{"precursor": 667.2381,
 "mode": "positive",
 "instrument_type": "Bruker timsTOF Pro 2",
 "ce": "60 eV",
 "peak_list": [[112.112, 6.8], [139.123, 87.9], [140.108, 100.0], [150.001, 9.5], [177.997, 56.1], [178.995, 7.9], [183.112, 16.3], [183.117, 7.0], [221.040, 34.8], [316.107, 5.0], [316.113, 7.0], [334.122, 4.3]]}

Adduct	[2M+H]+
Neutral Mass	333.1147
Formula	C16H19N3O3S
Fragments	183.112 C9H15N2O2+; 177.997 C8H4NO2S+; 150.001 C7H4NOS+; 140.108 C8H14NO+; 139.123 C8H15N2+
Smiles	O=C(NCCN1CCCCCC1=O)c1cnc(-c2ccco2)s1
